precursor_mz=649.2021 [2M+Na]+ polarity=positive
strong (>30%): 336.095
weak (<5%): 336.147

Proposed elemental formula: C16H15N3O4
MS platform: Bruker timsTOF Pro 2
CE: 40 eV
CCS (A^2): 243.2
